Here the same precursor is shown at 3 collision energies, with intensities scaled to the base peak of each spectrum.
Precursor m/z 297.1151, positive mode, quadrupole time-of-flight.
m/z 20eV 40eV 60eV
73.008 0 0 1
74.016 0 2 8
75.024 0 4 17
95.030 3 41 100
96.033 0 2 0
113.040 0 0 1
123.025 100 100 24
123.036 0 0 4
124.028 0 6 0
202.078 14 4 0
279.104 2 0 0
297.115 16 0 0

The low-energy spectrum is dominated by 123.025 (C7H4FO+), the high-energy spectrum by 95.030 (C6H4F+).
adduct: [M+H]+
fragments: 202.078 C11H9FN3+, 123.025 C7H4FO+, 95.030 C6H4F+
formula: C16H13FN4O
smiles: Cc1cc(NC(=O)c2ccc(F)cc2)n(-c2ccccn2)n1
